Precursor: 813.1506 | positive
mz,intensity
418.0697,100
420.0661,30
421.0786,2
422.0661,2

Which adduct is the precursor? [2M+Na]+. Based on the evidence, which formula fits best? C18H19Cl2N3O3. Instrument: Bruker timsTOF Pro 2. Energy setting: 40 eV. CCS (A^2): 271.6.
